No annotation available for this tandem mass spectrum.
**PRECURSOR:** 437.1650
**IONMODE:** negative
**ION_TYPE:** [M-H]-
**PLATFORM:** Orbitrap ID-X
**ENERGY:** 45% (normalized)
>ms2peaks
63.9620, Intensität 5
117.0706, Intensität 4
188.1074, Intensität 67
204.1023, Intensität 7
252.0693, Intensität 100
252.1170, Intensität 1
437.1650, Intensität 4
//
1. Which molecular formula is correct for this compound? C23H26N4O3S
2. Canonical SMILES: CC(=O)N1CCc2ccc(S(=O)(=O)Nc3cc(-c4cc(C)cc(C)c4)[nH]n3)cc2CC1
